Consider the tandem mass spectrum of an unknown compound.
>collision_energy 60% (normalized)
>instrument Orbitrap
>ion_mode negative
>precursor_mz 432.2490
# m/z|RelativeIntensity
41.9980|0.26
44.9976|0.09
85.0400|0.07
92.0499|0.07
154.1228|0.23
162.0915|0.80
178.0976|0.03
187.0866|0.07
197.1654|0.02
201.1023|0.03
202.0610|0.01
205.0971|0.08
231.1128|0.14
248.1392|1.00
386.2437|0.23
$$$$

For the [M+HCOO]- case the neutral comes to 432.2490 - 44.9982 = 387.2508 Da.
5 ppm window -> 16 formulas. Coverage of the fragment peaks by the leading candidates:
C15H30FN9O2 +0.4 ppm, 85%
C16H34N7O2P -0.9 ppm, 85%
C20H35F2N3S -3.0 ppm, 92%
C18H29N9O +3.3 ppm, 93%
C22H33N3O3 -3.6 ppm, 100%
We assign C22H33N3O3, which fits the MS/MS peaks best (-3.6 ppm; RDBE = 8).
So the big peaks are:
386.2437 C22H32N3O3-, loss of formic acid from the adduct (CH2O2)
248.1392 C13H18N3O2-, loss of C10H16O3
231.1128 C13H15N2O2-, loss of C10H19NO3
205.0971 C11H13N2O2-, loss of C12H21NO3
162.0915 C10H12NO-, loss of C13H22N2O4
154.1228 C9H16NO-, loss of C14H18N2O4
41.9980 CNO-, loss of C22H34N2O4; cyanate
For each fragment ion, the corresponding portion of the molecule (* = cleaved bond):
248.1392 *NCCNC(=O)c1ccc(NC(=O)C(C)C)cc1
231.1128 *CCNC(=O)c1ccc(NC(=O)C(C)C)cc1
205.0971 *NC(=O)c1ccc(NC(=O)C(C)C)cc1
162.0915 *c1ccc(NC(=O)C(C)C)cc1
Annotation: CC(C)C(=O)Nc1ccc(C(=O)NCCNC(=O)CCC2CCCCC2)cc1, C22H33N3O3
